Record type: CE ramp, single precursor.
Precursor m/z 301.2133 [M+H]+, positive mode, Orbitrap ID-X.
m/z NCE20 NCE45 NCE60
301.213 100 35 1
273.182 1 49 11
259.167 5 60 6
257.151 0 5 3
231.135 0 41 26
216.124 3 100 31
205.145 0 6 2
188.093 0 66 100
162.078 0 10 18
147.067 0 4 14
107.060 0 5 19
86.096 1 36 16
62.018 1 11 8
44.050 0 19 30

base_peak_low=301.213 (C16H25N6+); base_peak_high=188.093 (C9H10N5+)
{"fragments": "273.182 C14H21N6+; 259.167 C13H19N6+; 231.135 C11H15N6+; 216.124 C11H14N5+; 188.093 C9H10N5+; 162.078 C7H8N5+; 147.067 C7H7N4+; 86.096 C5H12N+", "formula": "C16H24N6", "smiles": "CC(C)N1CCN(c2ccc3nnc(C4CCC4)n3n2)CC1", "name": "1-{3-CYCLOBUTYL-[1,2,4]TRIAZOLO[4,3-B]PYRIDAZIN-6-YL}-4-(PROPAN-2-YL)PIPERAZINE"}
